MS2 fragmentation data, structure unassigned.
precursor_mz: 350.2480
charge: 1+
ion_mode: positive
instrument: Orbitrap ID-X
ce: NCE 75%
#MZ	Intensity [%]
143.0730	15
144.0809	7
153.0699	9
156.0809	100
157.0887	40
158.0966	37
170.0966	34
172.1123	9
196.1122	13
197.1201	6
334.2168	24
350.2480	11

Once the [M+H]+ adduct is accounted for, M = 350.2480 - 1.0073 = 349.2407 Da.
There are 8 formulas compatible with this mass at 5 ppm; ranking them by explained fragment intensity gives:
C24H31NO +0.5 ppm, 100%
C17H28FN7 +4.9 ppm, 84%
C21H32FNO2 -2.8 ppm, 37%
C14H29F2N7O +1.6 ppm, 27%
C14H32FN7S -4.8 ppm, 19%
Top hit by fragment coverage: C24H31NO [+0.5 ppm, RDBE 10]
Major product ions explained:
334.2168 C23H28NO+, loss of CH4
170.0966 C12H12N+, loss of C12H20O
158.0966 C11H12N+, loss of C13H20O
157.0887 C11H11N+, loss of C13H21O
156.0809 C11H10N+, loss of C13H22O
Bond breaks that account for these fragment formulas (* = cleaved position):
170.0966 *CC1(C)C(c2cccnc2)=CCC1*
158.0966 *C1CC=C(c2cccnc2)C1(*)C
157.0887 *C1CC=C(c2cccnc2)C1(*)C
156.0809 *C1CC=C(c2cccnc2)C1(*)C
Answer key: Abiraterone (C24H31NO); SMILES CC12CCC(O)CC1=CCC1C2CCC2(C)C(c3cccnc3)=CCC12
Class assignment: Androstane steroids
